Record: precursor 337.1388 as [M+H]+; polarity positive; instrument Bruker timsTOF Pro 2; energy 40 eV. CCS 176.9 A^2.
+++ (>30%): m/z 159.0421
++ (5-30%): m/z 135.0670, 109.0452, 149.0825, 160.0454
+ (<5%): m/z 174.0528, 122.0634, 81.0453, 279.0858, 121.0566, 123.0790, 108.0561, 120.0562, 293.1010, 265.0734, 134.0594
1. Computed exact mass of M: 336.1310
2. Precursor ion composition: C15H16F3N6+
3. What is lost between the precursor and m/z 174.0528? C7H9N5
4. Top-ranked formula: C15H15F3N6
5. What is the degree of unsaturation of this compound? 10
6. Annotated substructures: aniline nitrogen; benzene ring; pyrimidine; trifluoromethyl
7. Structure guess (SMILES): CCN(Cc1ccc(C(F)(F)F)cc1)c1ncnc2c1nnn2C
